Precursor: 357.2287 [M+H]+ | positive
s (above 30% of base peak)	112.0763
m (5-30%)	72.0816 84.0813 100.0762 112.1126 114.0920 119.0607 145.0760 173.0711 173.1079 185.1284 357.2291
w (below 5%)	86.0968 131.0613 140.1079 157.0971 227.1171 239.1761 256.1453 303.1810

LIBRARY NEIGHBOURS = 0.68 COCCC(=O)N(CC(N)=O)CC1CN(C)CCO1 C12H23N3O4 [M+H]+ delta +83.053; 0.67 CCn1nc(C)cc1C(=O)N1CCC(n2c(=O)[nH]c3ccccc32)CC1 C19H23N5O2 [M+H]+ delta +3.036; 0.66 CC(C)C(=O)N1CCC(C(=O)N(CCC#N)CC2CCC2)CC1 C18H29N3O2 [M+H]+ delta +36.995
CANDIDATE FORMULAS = C12H30ClFN8O (-0.3 ppm), C20H28N4O2 (+0.6 ppm), C20H36OS2 (+1.9 ppm), C12H33ClN8S (-6.5 ppm), C14H33ClN4O4 (+6.7 ppm); 33 CHNOPSFCl formulas within 10 ppm
FORMULA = C20H28N4O2
FRAGMENTS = 185.1284 C9H17N2O2+; 145.0760 C9H9N2+; 119.0607 C7H7N2+; 114.0920 C6H12NO+; 112.1126 C7H14N+; 112.0763 C6H10NO+; 100.0762 C5H10NO+; 84.0813 C5H10N+
SMILES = CC(C(=O)N(CC1CC1)CC1CN(C)CCO1)n1cnc2ccccc21
INSTRUMENT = Bruker timsTOF Pro 2
COLLISION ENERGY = 40 eV
CCS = 187.9
